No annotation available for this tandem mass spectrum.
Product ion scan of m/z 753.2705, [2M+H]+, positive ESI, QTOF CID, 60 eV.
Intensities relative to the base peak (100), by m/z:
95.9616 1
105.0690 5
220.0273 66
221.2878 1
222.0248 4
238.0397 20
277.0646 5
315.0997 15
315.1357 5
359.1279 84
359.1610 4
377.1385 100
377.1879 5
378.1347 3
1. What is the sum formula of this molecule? C18H21ClN4O3
2. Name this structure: 3-{1-[1-(4-chlorophenyl)-5-methyl-1H-1,2,4-triazole-3-carbonyl]piperidin-3-yl}propanoic acid
3. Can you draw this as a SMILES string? Cc1nc(C(=O)N2CCCC(CCC(=O)O)C2)nn1-c1ccc(Cl)cc1
